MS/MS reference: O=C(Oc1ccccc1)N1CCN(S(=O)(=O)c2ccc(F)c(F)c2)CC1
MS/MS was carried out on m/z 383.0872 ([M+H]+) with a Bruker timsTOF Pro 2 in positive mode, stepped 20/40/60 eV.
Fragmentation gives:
"MZ","relative abundance"
"289.0460","100"
"113.0201","55"
"176.9822","34"
"141.0263","16"
"112.0638","5"
"127.0508","4"
"263.0672","4"
CCS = 183.9
